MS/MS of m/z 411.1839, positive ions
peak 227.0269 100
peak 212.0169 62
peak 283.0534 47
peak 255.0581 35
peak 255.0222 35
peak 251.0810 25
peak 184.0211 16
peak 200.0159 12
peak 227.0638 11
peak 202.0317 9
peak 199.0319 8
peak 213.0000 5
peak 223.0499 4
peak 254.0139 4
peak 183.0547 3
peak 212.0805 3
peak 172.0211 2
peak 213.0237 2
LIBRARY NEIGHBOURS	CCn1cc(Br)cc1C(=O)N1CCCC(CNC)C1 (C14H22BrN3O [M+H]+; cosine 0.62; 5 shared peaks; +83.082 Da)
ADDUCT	[M+H]+
FORMULA	C22H26N4O2S
SMILES	CCCN1CCN(C(=O)c2ccc3c(c2)Sc2ncccc2C(=O)N3CC)CC1
INSTRUMENT	Orbitrap ID-X
COLLISION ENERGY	60% (normalized)
